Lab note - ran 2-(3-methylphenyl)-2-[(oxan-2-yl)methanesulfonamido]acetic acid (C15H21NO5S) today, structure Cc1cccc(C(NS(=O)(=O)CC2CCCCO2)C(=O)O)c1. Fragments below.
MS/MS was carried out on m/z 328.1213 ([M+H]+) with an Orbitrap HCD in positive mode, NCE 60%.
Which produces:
79.0538/0.07, 81.0695/0.13, 91.0538/0.29, 93.0695/1.00
95.0487/0.17, 103.0538/0.05, 120.0804/0.06, 121.0644/0.23
